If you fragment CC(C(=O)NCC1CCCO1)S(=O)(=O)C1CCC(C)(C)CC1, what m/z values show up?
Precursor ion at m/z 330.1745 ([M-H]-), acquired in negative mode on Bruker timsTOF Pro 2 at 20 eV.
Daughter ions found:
93.002 208 C2H5O2S-
156.103 21 C8H14NO2-
203.111 716 C10H19O2S-
219.057 23 C8H13NO4S-
220.065 51 C8H14NO4S-
330.175 999 C16H28NO4S-
